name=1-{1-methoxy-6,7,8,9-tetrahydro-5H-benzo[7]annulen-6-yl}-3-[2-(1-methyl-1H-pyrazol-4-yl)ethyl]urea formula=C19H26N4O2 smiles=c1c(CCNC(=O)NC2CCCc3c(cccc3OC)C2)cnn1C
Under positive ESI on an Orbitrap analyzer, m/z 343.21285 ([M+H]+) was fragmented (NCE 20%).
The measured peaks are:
109.07559 89 C6H9N2+
126.10208 87 C6H12N3+
152.08136 4 C7H10N3O+
169.10805 7 C7H13N4O+
175.11140 100 C12H15O+
192.13786 11 C12H18NO+
343.21219 6 C19H27N4O2+
